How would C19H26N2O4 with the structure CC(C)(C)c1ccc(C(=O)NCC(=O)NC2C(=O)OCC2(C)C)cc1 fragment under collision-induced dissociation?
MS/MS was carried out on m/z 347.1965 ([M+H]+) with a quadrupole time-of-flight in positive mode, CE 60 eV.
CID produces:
161.097 100 C11H13O+
146.073 41 C10H10O+
118.078 41 C9H10+
105.071 30
91.055 27
133.102 12 C10H13+
117.070 9 C9H9+
131.086 5 C10H11+
115.055 5 C9H7+
77.039 4 C6H5+
103.055 4
79.055 3 C6H7+
Collision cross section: 196.3
